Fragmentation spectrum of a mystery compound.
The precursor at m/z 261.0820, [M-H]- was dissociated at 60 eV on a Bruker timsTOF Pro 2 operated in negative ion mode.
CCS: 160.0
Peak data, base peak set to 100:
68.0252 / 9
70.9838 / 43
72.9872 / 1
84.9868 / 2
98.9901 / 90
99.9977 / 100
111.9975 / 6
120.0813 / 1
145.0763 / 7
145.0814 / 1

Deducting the [M-H]- adduct from the precursor gives 261.0820 + 1.0073 = 262.0893 Da.
23 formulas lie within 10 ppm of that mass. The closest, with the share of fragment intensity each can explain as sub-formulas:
C12H14N4OS +1.7 ppm, 100%
C9H15FN4O2S -2.7 ppm, 100%
C10H19N2O2PS -4.6 ppm, 100%
C11H19ClN2OS -5.3 ppm, 97%
Equal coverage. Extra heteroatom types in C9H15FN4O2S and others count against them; C12H14N4OS stands (+1.7 ppm, RDBE 8).
Top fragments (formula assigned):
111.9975 C3H2N3S-, loss of C9H11NO
99.9977 C2H2N3S-, loss of C10H11NO
70.9838 C2HNS-, loss of C10H12N3O
68.0252 C2H2N3-, loss of C10H11NOS
Fragment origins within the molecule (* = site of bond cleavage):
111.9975 *CSc1nnc[nH]1
99.9977 *Sc1nnc[nH]1
68.0252 *c1nnc[nH]1
Verdict: Cc1ccc(C)c(NC(=O)CSc2nnc[nH]2)c1 (formula C12H14N4OS).
